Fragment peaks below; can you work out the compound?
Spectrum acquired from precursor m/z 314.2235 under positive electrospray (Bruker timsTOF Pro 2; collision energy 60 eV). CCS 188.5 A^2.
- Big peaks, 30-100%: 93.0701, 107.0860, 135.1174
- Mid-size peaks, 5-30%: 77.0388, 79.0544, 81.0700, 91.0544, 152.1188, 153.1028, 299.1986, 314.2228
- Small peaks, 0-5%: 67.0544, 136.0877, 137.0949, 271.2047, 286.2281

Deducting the [M+H]+ adduct from the precursor gives 314.2235 - 1.0073 = 313.2162 Da.
The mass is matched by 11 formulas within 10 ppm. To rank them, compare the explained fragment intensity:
C16H28FN3O2 -1.1 ppm, 100%
C19H27N3O +2.6 ppm, 100%
C12H24FN9 +7.5 ppm, 98%
On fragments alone C19H27N3O and C16H28FN3O2 are a draw. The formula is C19H27N3O (+2.6 ppm, RDBE 8).
Key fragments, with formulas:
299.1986 C18H25N3O+, loss of a methyl radical (CH3)
152.1188 C8H14N3+, loss of C11H14O
135.1174 C10H15+, loss of C9H13N3O
107.0860 C8H11+, loss of C11H17N3O
93.0701 C7H9+, loss of C12H19N3O
81.0700 C6H9+, loss of C13H19N3O
79.0544 C6H7+, loss of C13H21N3O
Spectrum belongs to N-(2-tert-butylpyrimidin-5-yl)adamantane-1-carboxamide (C19H27N3O); structure given as C1C2CC3CC1CC(C(=O)Nc1cnc(C(C)(C)C)nc1)(C2)C3.
